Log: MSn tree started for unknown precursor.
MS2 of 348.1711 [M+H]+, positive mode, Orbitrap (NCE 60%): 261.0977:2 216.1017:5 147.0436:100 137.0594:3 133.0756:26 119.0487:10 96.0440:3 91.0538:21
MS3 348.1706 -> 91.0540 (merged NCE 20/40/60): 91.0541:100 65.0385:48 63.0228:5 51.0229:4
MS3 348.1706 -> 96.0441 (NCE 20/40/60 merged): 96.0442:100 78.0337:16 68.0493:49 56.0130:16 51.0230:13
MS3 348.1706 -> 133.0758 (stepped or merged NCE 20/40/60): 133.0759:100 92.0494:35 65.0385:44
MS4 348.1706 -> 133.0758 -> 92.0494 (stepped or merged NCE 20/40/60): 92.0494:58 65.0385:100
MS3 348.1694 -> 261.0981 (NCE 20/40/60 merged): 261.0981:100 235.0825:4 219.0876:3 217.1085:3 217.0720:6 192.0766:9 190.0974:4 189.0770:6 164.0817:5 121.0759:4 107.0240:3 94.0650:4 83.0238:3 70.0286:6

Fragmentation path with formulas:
C21H22N3O2+ -(C14H15N3O2)-> C7H7+
C21H22N3O2+ -(C16H16N2O)-> C5H6NO+
C21H22N3O2+ -(C13H13NO2)-> C8H9N2+ -(C2H3N)-> C6H6N+
FORMULA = C21H21N3O2
SMILES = c1cc(C(=O)N2CCC(n3c(C)nc4ccccc43)C2)ccc1C(C)=O
